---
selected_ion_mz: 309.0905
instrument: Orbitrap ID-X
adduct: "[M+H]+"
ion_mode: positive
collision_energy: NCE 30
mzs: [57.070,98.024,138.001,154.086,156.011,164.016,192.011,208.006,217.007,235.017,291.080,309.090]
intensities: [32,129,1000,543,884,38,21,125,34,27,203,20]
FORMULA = C14H16N2O4S
SMILES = CCCCN1C(=O)CC(Sc2ncccc2C(=O)O)C1=O
